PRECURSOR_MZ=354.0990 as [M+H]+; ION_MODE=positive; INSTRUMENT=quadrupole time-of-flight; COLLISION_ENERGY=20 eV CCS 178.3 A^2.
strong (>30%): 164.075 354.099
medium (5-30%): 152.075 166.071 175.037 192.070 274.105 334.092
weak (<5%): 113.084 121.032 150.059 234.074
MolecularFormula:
C14H18F3NO4S
Report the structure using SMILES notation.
CC(CS(C)(=O)=O)N(C)C(=O)COc1ccc(C(F)(F)F)cc1
